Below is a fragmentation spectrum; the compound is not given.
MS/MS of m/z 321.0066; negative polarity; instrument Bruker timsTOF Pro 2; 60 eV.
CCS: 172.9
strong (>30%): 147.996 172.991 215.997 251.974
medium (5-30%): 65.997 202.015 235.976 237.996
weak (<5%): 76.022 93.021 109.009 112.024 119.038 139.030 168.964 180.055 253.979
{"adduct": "[M-H]-", "precursor_ion": "C12H7Cl2N6O-", "formula": "C12H8Cl2N6O", "name": "N-[5-(3,5-dichlorophenyl)-1H-pyrazol-3-yl]-1H-1,2,3-triazole-4-carboxamide", "smiles": "[nH]1nc(NC(=O)c2c[nH]nn2)cc1-c1cc(Cl)cc(Cl)c1"}
